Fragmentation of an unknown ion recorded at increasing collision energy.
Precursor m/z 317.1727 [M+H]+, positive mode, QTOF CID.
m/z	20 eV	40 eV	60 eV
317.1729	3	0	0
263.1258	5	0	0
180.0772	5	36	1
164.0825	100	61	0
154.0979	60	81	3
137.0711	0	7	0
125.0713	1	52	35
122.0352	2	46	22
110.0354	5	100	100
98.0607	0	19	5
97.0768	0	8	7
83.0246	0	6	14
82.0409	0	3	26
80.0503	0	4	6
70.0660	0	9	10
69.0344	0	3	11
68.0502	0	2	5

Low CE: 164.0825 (C8H10N3O+) most intense. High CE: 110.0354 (C4H4N3O+) most intense.
Formula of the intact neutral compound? C15H20N6O2
Assigned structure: Cc1noc(C2CCN(C(=O)Nc3ccnn3C3CCC3)C2)n1
